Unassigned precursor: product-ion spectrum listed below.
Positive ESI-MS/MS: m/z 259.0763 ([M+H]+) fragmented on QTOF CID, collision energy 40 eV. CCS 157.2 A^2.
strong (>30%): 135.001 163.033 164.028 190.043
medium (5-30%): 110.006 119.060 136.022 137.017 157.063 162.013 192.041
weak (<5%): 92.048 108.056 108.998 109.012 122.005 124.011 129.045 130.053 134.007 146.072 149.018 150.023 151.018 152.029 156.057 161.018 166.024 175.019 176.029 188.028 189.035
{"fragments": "190.043 C9H8N3S+, 176.029 C8H6N3S+, 164.028 C7H6N3S+, 163.033 C8H7N2S+, 162.013 C7H4N3S+, 152.029 C6H6N3S+, 137.017 C6H5N2S+, 135.001 C6H3N2S+", "formula": "C11H10N6S", "groups": "aniline nitrogen; thiophene; pyrimidine", "smiles": "c1nc(N2CC(n3cncn3)C2)c2ccsc2n1"}
